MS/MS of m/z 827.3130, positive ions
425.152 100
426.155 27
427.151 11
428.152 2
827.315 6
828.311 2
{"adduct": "[2M+Na]+", "formula": "C21H26N2O4S", "instrument": "Bruker timsTOF Pro 2", "collision_energy": "20 eV", "ccs": "278.8"}
